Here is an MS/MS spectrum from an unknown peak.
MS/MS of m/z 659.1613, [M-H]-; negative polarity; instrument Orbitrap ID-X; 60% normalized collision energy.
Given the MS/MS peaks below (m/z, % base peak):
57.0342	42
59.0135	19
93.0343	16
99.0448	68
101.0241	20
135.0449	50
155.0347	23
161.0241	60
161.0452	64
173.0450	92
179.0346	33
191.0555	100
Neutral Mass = 660.1690
Precursor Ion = C31H31O16-
Fragments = 191.0555 C7H11O6-; 179.0346 C9H7O4-; 173.0450 C7H9O5-; 161.0452 C6H9O5-; 161.0241 C9H5O3-; 135.0449 C8H7O2-; 99.0448 C5H7O2-; 57.0342 C3H5O-
Diagnostic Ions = 191.0555 = quinate; 179.0346 = caffeate; 59.0135 = acetate or sugar cross-ring ion
Formula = C31H32O16
Rdbe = 16
Class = Organic acids and derivatives > Carboxylic acids and derivatives > Pentacarboxylic acids and derivatives
Groups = carboxylic acid; ester; phenol; alcohol; benzene ring
Smiles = CC(O)(CC(=O)O)CC(=O)OC1C(OC(=O)C=Cc2ccc(O)c(O)c2)CC(O)(C(=O)O)CC1OC(=O)C=Cc1ccc(O)c(O)c1
